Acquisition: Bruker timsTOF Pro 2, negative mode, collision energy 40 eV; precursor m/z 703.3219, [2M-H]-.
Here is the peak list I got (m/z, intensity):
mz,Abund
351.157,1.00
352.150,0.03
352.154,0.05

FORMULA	C18H20N6O2
